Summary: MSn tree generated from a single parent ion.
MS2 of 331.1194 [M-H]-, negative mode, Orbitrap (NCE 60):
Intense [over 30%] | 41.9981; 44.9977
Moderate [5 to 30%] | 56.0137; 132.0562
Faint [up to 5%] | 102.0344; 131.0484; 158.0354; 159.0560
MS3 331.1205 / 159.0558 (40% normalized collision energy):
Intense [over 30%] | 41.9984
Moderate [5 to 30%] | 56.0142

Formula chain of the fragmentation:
C19H15N4O2-, minus C10H8N2O gives C9H7N2O-
1. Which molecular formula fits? C19H16N4O2
2. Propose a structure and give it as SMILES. CC(Cc1nc(-c2ccccc2)no1)NC(=O)c1cccc(C#N)c1
